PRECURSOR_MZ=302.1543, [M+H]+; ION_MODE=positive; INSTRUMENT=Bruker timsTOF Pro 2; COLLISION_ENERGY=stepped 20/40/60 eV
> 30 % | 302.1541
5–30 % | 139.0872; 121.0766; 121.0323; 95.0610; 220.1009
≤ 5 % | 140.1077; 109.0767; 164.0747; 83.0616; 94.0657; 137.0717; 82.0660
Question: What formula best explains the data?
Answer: C13H23N3O3S
Question: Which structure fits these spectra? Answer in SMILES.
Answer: CS(=O)(=O)CCCN1CCOC(Cn2cc(C)cn2)C1
Question: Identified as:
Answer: 4-(3-methanesulfonylpropyl)-2-[(4-methyl-1H-pyrazol-1-yl)methyl]morpholine
